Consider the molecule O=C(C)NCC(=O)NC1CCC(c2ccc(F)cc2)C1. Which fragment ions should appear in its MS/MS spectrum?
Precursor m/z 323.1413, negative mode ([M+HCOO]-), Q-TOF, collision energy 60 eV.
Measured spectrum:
# m/z (Th),abundance,annotation
72.046,5,C3H6NO-
73.041,27,C2H5N2O-
73.044,5,
99.054,18,
133.046,10,C9H6F-
159.060,21,
176.088,29,C11H11FN-
233.110,34,C13H14FN2O-
235.127,100,C13H16FN2O-
236.123,3,
